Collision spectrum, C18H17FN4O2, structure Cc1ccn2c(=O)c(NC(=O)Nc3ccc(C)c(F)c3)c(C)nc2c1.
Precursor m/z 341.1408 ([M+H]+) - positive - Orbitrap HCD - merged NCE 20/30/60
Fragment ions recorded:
110.0600:100 133.0761:165 135.0554:27 135.0917:210 145.0760:165 146.0839:34 160.0869:192 162.1026:112 188.0820:116 190.0975:446 216.0769:999 341.1403:789
